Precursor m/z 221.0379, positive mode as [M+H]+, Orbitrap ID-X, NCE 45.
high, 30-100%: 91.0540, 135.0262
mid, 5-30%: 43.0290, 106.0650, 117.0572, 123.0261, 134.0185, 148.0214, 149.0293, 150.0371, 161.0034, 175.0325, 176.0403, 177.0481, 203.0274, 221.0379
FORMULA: C10H8N2O2S
SMILES: Nc1nc(-c2ccc(C(=O)O)cc2)cs1
